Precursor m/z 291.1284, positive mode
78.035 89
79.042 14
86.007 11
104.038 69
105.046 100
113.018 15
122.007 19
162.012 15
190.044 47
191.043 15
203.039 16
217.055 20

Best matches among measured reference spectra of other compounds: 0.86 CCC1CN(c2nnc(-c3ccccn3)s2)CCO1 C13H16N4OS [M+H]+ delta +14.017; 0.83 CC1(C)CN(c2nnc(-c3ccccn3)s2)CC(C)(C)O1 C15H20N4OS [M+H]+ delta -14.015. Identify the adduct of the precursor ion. [M+H]+. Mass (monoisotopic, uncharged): 290.1201. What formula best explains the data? C14H18N4OS. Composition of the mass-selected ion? C14H19N4OS+. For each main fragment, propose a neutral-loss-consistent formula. 217.055 C10H9N4S+, 203.039 C9H7N4S+, 190.044 C9H8N3S+, 162.012 C7H4N3S+, 78.035 C5H4N+. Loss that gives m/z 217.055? C4H10O. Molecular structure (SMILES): CC1CN(c2nnc(-c3ccccn3)s2)CC(C)(C)O1. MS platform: Bruker timsTOF Pro 2. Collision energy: 60 eV.
